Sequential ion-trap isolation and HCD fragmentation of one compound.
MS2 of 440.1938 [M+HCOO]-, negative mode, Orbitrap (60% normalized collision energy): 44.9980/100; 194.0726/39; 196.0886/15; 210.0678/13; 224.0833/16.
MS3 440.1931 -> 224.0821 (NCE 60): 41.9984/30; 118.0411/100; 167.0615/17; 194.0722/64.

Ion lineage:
C22H26N5O5- -(C9H16N2O4)-> C13H10N3O-
What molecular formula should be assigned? C21H25N5O3. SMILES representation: O=C(Cn1c(=O)n(-c2ccccc2)c2ncccc21)NCCCN1CCOCC1. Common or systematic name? N-[3-(MORPHOLIN-4-YL)PROPYL]-2-{2-OXO-3-PHENYL-1H,2H,3H-IMIDAZO[4,5-B]PYRIDIN-1-YL}ACETAMIDE.
